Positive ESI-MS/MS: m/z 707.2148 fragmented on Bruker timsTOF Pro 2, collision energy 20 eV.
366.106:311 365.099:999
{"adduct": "[2M+Na]+", "neutral_mass": "342.1117", "formula": "C20H14N4O2"}
